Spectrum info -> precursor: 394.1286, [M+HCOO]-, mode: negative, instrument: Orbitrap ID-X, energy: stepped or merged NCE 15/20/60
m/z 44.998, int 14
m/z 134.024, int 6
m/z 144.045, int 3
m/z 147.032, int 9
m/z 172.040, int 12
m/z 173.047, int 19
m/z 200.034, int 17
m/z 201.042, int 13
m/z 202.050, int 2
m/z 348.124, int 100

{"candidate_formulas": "C9H19F4N7OS (-1.1 ppm), C21H19NO4 (-2.9 ppm), C10H24FN3O7S (-4.3 ppm); 36 CHNOPSFCl formulas within 5 ppm", "formula": "C21H19NO4", "fragments": "200.034 C11H6NO3-, 173.047 C10H7NO2-, 172.040 C10H6NO2-", "groups": "amide; ketone; benzene ring; furan", "smiles": "Cc1ccc(C(=O)C(C)Oc2cccc(NC(=O)c3ccco3)c2)cc1"}
